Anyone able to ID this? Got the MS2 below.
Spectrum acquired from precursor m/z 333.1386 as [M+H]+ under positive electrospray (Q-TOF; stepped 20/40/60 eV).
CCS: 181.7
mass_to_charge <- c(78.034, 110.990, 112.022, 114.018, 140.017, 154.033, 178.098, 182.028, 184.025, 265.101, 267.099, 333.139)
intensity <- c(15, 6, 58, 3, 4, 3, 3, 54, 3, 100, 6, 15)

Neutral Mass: 332.1307
Precursor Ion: C16H21N4O2S+
Fragments: 265.101 C13H17N2O2S+; 182.028 C8H8NO2S+; 112.022 C5H6NS+; 110.990 C5H3OS+; 78.034 C5H4N+
Formula: C16H20N4O2S
Rdbe: 9
Groups: amide; pyrrolidine; thiophene; pyrazole
Smiles: C(NC(C)=O)c1ccc(C(=O)N2CCCC2Cn2cccn2)s1
